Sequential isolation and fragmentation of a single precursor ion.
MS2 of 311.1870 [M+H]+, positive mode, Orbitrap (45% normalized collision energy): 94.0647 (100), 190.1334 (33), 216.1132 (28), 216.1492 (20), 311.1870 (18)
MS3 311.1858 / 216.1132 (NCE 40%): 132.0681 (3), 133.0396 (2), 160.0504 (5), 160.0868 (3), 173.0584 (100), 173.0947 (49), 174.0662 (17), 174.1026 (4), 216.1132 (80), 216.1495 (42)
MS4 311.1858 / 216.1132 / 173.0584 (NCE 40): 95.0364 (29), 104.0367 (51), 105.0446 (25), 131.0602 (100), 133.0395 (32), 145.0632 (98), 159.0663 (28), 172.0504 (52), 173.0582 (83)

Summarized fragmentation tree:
C18H23N4O+, minus C6H9N gives C12H14N3O+, minus C3H7 gives C9H7N3O+
FORMULA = C18H22N4O
SMILES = CC(C)Cc1nc2ccc(NC(=O)C(C)n3cccc3)cc2[nH]1
